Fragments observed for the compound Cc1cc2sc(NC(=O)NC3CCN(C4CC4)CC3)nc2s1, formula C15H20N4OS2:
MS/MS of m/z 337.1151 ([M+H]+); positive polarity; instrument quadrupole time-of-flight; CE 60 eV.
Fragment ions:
82.0655 -> 0.21
84.0807 -> 0.14
85.0106 -> 0.24
85.9696 -> 0.33
96.0812 -> 0.30
112.0219 -> 0.13
122.0963 -> 0.21
124.1128 -> 1.00
125.0715 -> 0.12
128.9834 -> 0.99
141.9783 -> 0.24
143.9941 -> 0.14
167.1193 -> 0.37
168.9901 -> 0.43
171.0050 -> 0.26
196.9846 -> 0.45
CCS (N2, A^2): 183.3
